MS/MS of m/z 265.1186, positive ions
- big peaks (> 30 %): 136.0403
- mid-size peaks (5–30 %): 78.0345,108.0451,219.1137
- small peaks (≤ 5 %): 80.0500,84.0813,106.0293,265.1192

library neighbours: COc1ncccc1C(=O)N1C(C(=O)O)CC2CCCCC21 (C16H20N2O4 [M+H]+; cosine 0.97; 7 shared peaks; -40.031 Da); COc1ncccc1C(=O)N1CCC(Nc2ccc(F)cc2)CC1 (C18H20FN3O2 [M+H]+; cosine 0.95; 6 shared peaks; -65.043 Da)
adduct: [M+H]+
neutral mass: 264.1110
formula: C13H16N2O4
precursor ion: C13H17N2O4+
neutral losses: CH2O2 (formic acid (or H2O + CO)) to 219.1137
rdbe: 7
groups: carboxylic acid, amide, methoxy, pyridine
smiles: COc1ncccc1C(=O)NC1(C(=O)O)CCCC1
instrument: Bruker timsTOF Pro 2
collision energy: stepped 20/40/60 eV
ccs: 154.8
